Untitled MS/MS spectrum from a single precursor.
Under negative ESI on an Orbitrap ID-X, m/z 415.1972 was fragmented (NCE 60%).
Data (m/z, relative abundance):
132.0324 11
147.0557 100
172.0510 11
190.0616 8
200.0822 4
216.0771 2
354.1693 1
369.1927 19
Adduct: [M+HCOO]-
Formula: C20H26N4O3
Rdbe: 10
Smiles: C1CCCCC1C(=O)N1CCC(NC(=O)c2ccc3[nH]c(=O)n(C)c3c2)C1
